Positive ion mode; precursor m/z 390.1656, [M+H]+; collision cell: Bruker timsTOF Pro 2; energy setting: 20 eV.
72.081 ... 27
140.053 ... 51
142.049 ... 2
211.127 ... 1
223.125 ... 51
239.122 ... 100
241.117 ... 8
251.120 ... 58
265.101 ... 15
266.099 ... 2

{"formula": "C20H24FN3O2S", "smiles": "CCCC(NC(=O)NCc1ccc(F)cc1)C(=O)N1CCc2sccc2C1"}
